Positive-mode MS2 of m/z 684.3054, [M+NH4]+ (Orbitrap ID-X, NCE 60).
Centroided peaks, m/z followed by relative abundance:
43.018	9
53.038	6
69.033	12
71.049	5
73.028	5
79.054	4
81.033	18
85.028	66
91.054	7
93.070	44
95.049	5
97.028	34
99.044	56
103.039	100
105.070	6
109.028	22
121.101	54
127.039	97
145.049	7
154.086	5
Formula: C29H46O17
Fragments: 127.039 C6H7O3+; 121.101 C9H13+; 103.039 C4H7O3+; 99.044 C5H7O2+; 85.028 C4H5O2+
Class: Saccharolipids
Smiles: C1(O)C(OC2C(COC(=O)CC(C)(O)CC(=O)O)OC(OC(C)(C=C)CCC=C(C)C(=O)OC)C(O)C2O)OC(CO)C(O)C1O
